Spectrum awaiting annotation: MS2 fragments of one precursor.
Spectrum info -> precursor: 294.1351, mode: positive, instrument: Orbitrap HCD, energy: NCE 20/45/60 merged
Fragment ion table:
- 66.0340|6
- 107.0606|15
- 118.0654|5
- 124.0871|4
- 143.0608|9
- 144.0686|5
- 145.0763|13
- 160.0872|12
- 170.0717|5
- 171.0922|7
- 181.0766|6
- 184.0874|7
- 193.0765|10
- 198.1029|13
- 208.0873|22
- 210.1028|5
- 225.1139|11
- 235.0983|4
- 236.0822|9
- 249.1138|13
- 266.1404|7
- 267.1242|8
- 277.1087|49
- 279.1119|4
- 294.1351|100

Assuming [M+H]+, subtracting the adduct gives 294.1351 - 1.0073 = 293.1278 Da for the neutral.
Against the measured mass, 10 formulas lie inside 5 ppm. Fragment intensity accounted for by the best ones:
C8H17ClFN9 -0.4 ppm, 66%
C16H15N5O +0.6 ppm, 100%
C8H16F5N5O +1.1 ppm, 55%
C8H19N7O3S +2.8 ppm, 79%
Fragment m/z 145.0763 (C9H9N2+) is derivable from C16H15N5O only; C8H19N7O3S lacks the atoms for it.
With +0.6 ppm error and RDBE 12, C16H15N5O fits the fragments better than the alternatives.
Fragments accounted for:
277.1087 C16H13N4O+, loss of ammonia (H3N)
160.0872 C9H10N3+, loss of C7H6N2O
145.0763 C9H9N2+, loss of C7H7N3O
143.0608 C9H7N2+, loss of C7H9N3O
107.0606 C6H7N2+, loss of C10H9N3O
Substructure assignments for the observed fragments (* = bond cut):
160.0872 *N(*)c1ncnc2ccc(C)cc12
145.0763 *c1ncnc2ccc(C)cc12
143.0608 *c1ncnc2ccc(C)cc12
Note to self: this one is Cc1ccc2ncnc(N3Cc4nc(C)[nH]c(=O)c4C3)c2c1, C16H15N5O.
